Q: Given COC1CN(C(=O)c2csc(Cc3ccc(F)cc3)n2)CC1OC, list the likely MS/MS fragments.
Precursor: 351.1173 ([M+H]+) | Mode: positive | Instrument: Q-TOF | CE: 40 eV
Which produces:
Product m/z	238.034	220.023	192.029	152.010	109.045
I	94	999	72	121	119
